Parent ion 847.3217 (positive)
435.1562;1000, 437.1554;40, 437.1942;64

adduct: [2M+Na]+
neutral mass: 412.1666
formula: C22H25ClN4O2
precursor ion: C44H50Cl2N8NaO4+
instrument: Bruker timsTOF Pro 2
collision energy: 20/40/60 eV combined
ccs: 280.9
